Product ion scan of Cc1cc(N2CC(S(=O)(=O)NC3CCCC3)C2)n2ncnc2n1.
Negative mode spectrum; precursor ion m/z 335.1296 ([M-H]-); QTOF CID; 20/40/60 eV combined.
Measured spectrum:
148.0442, 8 / 148.0630, 12 / 172.0634, 4 / 186.0667, 5 / 201.0893, 6 / 202.0972, 17 / 271.1673, 100 / 335.1281, 4
